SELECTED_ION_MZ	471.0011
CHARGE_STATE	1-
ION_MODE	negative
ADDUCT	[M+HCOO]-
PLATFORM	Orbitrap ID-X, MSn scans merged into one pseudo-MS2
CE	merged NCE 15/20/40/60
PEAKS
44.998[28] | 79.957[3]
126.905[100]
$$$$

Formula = C18H16Cl2N2O2S2
Smiles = O=S1(=O)CC2N=C(SCc3c(Cl)cccc3Cl)N(c3ccccc3)C2C1
